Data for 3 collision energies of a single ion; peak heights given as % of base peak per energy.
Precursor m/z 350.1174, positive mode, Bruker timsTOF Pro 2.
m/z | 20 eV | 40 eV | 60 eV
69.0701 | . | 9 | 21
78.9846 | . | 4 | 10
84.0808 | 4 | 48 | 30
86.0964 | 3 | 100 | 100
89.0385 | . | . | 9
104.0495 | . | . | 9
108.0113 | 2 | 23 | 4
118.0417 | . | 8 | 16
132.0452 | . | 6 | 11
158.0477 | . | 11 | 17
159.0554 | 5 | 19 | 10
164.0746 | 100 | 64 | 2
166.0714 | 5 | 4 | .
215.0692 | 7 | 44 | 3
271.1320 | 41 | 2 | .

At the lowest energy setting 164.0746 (C6H14NO2S+) is the base peak; at the highest, 86.0964 (C5H12N+) is.
1. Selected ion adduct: [M+H]+
2. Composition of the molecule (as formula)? C16H19N3O4S
3. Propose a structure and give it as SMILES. CC(C)(C)C(NS(C)(=O)=O)c1nc(-c2cc3ccccc3o2)no1
